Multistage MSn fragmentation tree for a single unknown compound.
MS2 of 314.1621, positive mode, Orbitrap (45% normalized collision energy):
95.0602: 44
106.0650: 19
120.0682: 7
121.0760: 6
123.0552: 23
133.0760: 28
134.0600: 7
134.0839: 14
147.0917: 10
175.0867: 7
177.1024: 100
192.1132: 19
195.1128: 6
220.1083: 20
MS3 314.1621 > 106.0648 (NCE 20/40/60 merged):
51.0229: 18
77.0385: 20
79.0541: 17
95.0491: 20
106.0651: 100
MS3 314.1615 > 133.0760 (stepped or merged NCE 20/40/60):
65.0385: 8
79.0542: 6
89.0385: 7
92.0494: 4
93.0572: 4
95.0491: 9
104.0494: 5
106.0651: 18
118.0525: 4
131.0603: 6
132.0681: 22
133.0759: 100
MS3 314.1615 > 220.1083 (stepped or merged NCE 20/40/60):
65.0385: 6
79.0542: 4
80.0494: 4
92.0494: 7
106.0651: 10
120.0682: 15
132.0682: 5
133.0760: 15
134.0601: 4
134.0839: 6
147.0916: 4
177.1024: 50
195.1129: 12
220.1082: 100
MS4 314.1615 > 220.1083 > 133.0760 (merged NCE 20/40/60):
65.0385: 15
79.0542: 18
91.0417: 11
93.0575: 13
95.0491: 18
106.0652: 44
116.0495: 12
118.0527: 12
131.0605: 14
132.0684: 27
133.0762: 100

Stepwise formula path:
C16H20N5O2+ -(C8H11N3O2)-> C8H9N2+
C16H20N5O2+ -(C5H6N2)-> C11H14N3O2+ -(C3H5NO2)-> C8H9N2+
Q: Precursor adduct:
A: [M+H]+
Q: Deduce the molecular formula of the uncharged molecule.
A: C16H19N5O2
Q: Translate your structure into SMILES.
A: Cc1cc(C(=O)NCc2cccc(N3CCOCC3)n2)cnn1
